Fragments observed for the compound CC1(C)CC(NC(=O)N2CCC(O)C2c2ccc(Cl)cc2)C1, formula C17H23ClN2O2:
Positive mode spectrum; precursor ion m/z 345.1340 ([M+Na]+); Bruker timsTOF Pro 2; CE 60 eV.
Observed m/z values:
(79.0553, 100.0) = C6H7+|(151.0867, 64.1) = C8H11N2O+|(172.0594, 68.5) = C8H9N2NaO+
